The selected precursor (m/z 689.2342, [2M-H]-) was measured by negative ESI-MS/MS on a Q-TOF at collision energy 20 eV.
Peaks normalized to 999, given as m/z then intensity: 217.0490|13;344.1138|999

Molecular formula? C18H19NO6
Annotated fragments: 344.1138 C18H18NO6-
Rings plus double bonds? 10
Structural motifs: carboxylic acid, amide, benzene ring, morpholine, furan
Write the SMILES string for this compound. O=C(O)CC1CN(C(=O)c2occc2COc2ccccc2)CCO1
